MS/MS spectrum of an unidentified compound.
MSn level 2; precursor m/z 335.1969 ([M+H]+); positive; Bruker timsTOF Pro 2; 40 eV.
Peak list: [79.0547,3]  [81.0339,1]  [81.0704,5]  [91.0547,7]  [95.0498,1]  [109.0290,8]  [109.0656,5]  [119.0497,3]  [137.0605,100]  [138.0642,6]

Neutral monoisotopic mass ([M+H]+): 335.1969 - 1.0073 = 334.1896 Da
Formula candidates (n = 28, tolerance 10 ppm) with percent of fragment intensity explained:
C11H26N8O2S -1.0 ppm, 93%
C18H26N2O4 +1.1 ppm, 100%
C12H27N6O3P +4.2 ppm, 93%
C14H22N8O2 +9.1 ppm, 96%
The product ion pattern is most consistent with C18H26N2O4 (mass error +1.1 ppm, RDBE 7).
Going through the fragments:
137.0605 C8H9O2+, loss of C10H18N2O2
119.0497 C8H7O+, loss of C10H20N2O3
109.0656 C7H9O+, loss of C11H18N2O3
109.0290 C6H5O2+, loss of C12H22N2O2
91.0547 C7H7+, loss of C11H20N2O4
81.0704 C6H9+, loss of C12H18N2O4
Cleaved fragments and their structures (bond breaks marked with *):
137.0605 *C(=O)c1ccoc1CCC
109.0656 *c1ccoc1CCC
109.0290 *Cc1occc1C(*)=O
So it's CCCc1occc1C(=O)N1CCC(C2OCCC2C(N)=O)CC1, which fits C18H26N2O4.
